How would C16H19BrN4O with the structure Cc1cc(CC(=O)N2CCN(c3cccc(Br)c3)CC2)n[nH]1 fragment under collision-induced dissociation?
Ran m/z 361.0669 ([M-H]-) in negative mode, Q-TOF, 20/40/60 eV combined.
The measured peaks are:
Ion m/z:
78.919,93.047,95.062,121.040,238.983,239.019,249.003,292.009,361.067
Rel. Int.:
16,20,6,100,2,19,2,10,39
